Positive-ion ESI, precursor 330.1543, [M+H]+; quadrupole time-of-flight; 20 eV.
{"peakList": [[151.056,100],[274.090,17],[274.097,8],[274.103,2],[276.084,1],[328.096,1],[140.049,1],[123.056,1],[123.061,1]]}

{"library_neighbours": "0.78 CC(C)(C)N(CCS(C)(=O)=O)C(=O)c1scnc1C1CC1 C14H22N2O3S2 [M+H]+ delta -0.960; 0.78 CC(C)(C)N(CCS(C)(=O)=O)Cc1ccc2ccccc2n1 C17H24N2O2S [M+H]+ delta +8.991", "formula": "C16H24FNO3S", "fragments": "151.056 C9H8FO+", "groups": "amide; sulfone; benzene ring; aryl fluoride", "smiles": "Cc1cc(C(=O)N(CCS(C)(=O)=O)C(C)(C)C)cc(C)c1F", "name": "N-tert-butyl-4-fluoro-N-(2-methanesulfonylethyl)-3,5-dimethylbenzamide"}
